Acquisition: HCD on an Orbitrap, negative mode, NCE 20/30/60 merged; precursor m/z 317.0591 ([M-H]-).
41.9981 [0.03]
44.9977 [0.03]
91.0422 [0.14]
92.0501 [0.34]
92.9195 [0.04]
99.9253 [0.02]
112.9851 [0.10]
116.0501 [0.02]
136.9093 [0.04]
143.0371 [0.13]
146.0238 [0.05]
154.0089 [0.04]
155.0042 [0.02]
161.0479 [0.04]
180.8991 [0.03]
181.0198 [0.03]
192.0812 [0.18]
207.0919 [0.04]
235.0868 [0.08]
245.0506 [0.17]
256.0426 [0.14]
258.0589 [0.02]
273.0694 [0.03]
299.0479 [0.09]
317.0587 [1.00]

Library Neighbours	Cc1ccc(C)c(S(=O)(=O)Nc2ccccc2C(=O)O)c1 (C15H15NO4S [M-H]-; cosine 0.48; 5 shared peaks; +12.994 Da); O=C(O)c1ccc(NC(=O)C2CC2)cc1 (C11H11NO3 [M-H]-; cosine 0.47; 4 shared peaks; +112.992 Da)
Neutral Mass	318.0674
Candidate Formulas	C10H14F4N2O3S (+0.8 ppm), C12H18ClF3O2S (-1.4 ppm), C15H14N2O4S (-3.3 ppm), C7H16ClFN6O3S (-4.2 ppm); 38 CHNOPSFCl formulas within 5 ppm
Formula	C15H14N2O4S
Diagnostic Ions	41.9981 = cyanate
Class	Phenylpropanoids and polyketides > Cinnamic acids and derivatives
Name	Belinostat
Smiles	O=C(C=Cc1cccc(S(=O)(=O)Nc2ccccc2)c1)NO
